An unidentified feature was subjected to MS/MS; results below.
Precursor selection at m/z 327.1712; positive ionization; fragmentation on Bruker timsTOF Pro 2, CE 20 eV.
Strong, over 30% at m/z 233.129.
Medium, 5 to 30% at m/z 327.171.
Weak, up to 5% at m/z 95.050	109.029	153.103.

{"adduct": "[M+H]+", "formula": "C19H22N2O3", "name": "2-[3-(phenoxymethyl)furan-2-carbonyl]-2,7-diazaspiro[4.4]nonane", "smiles": "O=C(c1occc1COc1ccccc1)N1CCC2(CCNC2)C1"}
